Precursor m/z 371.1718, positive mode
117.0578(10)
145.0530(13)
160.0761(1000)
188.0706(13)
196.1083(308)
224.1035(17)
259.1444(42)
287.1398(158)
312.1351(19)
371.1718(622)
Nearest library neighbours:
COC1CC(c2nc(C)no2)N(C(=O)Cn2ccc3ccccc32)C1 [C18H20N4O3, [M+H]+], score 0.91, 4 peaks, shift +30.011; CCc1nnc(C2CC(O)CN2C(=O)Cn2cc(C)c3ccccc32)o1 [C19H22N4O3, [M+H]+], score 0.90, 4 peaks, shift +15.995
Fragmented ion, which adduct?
[M+H]+
Based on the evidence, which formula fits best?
C19H22N4O4
Moieties:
amide, methoxy, benzene ring, indole, pyrrolidine
Substance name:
2-(5-methoxy-1H-indol-1-yl)-1-[(2R,4S)-4-methoxy-2-(5-methyl-1,3,4-oxadiazol-2-yl)pyrrolidin-1-yl]ethan-1-one
Molecular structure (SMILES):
COc1ccc2c(ccn2CC(=O)N2CC(OC)CC2c2nnc(C)o2)c1
Instrument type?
Bruker timsTOF Pro 2
Energy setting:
20 eV
CCS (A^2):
187.0
